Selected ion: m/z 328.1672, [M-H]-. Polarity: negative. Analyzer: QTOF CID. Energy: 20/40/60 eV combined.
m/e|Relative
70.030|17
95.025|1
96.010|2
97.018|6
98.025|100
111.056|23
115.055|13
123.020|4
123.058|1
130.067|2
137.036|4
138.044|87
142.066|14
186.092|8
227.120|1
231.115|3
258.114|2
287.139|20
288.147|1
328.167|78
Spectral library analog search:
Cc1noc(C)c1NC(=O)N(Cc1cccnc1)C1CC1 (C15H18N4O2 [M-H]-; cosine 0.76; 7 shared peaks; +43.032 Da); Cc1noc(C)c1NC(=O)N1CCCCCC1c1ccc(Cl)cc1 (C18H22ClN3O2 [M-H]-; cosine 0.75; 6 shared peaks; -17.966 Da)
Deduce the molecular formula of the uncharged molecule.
C18H23N3O3
Fragment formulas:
287.139 C16H19N2O3-, 138.044 C6H6N2O2-, 111.056 C5H7N2O-, 98.025 C4H4NO2-, 70.030 C3H4NO-
Unsaturation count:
9
Identify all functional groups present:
alcohol, urea, benzene ring
Structure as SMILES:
Cc1noc(C)c1NC(=O)N(CCCO)C1CCc2ccccc21
